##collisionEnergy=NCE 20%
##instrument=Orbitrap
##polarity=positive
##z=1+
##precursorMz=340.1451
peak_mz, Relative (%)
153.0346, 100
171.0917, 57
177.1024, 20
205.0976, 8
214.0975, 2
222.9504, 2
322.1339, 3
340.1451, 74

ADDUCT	[M+H]+
FORMULA	C19H18FN3O2
PRECURSOR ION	C19H19FN3O2+
FRAGMENTS	322.1339 C19H17FN3O+, 171.0917 C11H11N2+, 153.0346 C8H6FO2+
GROUPS	amide; methoxy; benzene ring; pyrazole; aryl fluoride
SMILES	COc1ccc(C(=O)NCCc2ccn(-c3ccccc3)n2)c(F)c1
